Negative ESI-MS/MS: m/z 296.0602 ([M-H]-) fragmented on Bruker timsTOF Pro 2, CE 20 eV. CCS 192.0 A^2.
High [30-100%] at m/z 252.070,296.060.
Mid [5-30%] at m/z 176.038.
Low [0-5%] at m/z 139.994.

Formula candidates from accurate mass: C8H14Cl2FN7 (+1.0 ppm), C13H15NO5S (+1.3 ppm), C14H11N5OS (-3.2 ppm); 46 CHNOPSFCl formulas within 10 ppm. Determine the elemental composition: C13H15NO5S. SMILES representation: O=C(O)c1ccc(S(=O)(=O)NC2CC3CCC2O3)cc1.
